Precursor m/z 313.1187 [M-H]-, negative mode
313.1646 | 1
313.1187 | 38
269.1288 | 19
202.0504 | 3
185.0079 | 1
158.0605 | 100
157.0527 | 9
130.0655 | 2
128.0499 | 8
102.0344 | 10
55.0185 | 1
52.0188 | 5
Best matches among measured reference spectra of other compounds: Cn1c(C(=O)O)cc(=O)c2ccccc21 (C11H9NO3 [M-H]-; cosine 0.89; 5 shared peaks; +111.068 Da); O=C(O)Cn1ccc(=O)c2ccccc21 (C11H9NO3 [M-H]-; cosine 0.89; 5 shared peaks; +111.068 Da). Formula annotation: C17H18N2O4. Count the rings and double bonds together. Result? 10. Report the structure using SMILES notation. Cn1c(C(=O)N2CCCC(C(=O)O)C2)cc(=O)c2ccccc21. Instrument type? Orbitrap ID-X. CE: merged NCE 20/30/60.
